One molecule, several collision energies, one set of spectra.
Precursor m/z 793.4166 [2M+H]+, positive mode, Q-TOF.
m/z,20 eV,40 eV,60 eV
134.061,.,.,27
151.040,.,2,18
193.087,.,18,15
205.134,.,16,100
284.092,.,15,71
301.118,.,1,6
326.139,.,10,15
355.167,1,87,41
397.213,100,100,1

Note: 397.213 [C23H29N2O4+] is the top peak at low CE, replaced by 205.134 [C12H17N2O+] once the energy is high.
Question: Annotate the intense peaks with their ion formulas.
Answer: 397.213 C23H29N2O4+, 355.167 C20H23N2O4+, 326.139 C19H20NO4+, 284.092 C16H14NO4+, 205.134 C12H17N2O+, 193.087 C11H13O3+, 151.040 C8H7O3+, 134.061 C8H8NO+
Question: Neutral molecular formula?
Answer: C23H28N2O4
Question: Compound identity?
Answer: N-{5-[(cyclopropylmethyl)carbamoyl]-2-methylphenyl}-4-methoxy-2-(propan-2-yloxy)benzamide
Question: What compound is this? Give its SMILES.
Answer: COc1ccc(C(=O)Nc2cc(C(=O)NCC3CC3)ccc2C)c(OC(C)C)c1
